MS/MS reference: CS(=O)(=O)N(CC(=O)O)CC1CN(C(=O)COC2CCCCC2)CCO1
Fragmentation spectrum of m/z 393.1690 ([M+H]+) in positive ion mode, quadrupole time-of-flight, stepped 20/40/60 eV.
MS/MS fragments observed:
strong (>30%): 122.027 [C3H8NO2S+] 311.092 [C10H19N2O7S+]
medium (5-30%): 98.060 [C5H8NO+] 100.076 [C5H10NO+] 207.080 253.086 265.086 [C9H17N2O5S+] 313.090 393.170 [C16H29N2O7S+]
weak (<5%): 83.086 [C6H11+] 102.055 [C4H8NO2+] 148.043 [C5H10NO2S+] 192.033 [C6H10NO4S+]
